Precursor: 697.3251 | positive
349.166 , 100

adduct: [2M+H]+
formula: C20H20N4O2
rdbe: 13
instrument: Bruker timsTOF Pro 2
collision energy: 20 eV
ccs: 252.1
